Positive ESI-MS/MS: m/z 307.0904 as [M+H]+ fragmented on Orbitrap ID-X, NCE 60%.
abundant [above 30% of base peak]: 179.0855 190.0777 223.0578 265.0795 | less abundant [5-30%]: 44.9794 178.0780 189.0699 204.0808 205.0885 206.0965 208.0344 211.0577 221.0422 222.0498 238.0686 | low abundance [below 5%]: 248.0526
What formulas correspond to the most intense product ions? 265.0795 C16H13N2S+; 248.0526 C16H10NS+. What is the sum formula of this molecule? C18H14N2OS. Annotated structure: c1ccc2c(c1)-c1ccc(-c3csc(NC(C)=O)n3)cc1C2.
